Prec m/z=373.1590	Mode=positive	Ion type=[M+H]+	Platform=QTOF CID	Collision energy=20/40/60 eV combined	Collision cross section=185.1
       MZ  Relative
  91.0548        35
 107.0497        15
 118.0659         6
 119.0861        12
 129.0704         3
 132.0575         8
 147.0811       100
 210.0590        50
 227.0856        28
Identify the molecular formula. C20H24N2O3S
Deduced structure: O=S1(=O)CCCN1c1cccc(CNC2CCCOc3ccccc32)c1
